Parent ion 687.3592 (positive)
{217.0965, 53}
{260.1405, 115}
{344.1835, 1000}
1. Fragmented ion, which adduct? [2M+H]+
2. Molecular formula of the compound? C16H21N7O2
3. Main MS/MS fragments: 344.1835 C16H22N7O2+; 260.1405 C14H18N3O2+; 217.0965 C12H13N2O2+
4. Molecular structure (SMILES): CC(NC(=O)N1CC2CC(C1)c1cccc(=O)n1C2)c1nnnn1C
5. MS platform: Bruker timsTOF Pro 2
6. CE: 40 eV
7. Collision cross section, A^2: 238.7
